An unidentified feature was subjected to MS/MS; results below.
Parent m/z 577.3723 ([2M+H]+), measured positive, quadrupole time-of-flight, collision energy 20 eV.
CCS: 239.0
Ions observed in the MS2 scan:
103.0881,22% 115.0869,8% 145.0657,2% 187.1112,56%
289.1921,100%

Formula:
C17H24N2O2
Please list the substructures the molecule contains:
amide, secondary amine, benzene ring, furan
Structure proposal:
CCCCc1oc2ccccc2c1CNCC(=O)N(C)C
Known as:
2-{[(2-butyl-1-benzofuran-3-yl)methyl]amino}-N,N-dimethylacetamide
